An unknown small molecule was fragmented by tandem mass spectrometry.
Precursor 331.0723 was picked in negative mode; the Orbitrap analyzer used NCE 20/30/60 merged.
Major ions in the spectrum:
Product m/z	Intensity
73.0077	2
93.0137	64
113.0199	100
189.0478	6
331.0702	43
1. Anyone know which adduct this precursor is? [M-H]-
2. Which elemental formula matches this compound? C17H14F2N2OS
3. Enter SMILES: CC1CCc2sc(NC(=O)c3c(F)cccc3F)c(C#N)c2C1
